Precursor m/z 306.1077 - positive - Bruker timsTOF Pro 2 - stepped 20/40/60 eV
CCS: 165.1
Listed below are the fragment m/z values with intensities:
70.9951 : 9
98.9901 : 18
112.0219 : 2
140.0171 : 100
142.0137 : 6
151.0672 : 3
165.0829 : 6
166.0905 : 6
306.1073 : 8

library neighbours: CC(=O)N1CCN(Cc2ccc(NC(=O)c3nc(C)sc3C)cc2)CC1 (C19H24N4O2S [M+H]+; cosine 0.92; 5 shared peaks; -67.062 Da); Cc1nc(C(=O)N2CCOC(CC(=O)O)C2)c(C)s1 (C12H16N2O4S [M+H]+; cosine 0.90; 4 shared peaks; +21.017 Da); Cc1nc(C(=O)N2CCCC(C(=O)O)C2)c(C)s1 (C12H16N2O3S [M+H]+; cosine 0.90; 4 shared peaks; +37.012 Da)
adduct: [M+H]+
formula: C15H16FN3OS
precursor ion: C15H17FN3OS+
fragments: 166.0905 C9H11FN2+; 165.0829 C9H10FN2+; 140.0171 C6H6NOS+
groups: amide; aniline nitrogen; benzene ring; thiazole; aryl fluoride
smiles: Cc1nc(C(=O)N2CCN(C)c3ccc(F)cc32)c(C)s1
name: 4-(2,5-dimethyl-1,3-thiazole-4-carbonyl)-6-fluoro-1-methyl-1,2,3,4-tetrahydroquinoxaline
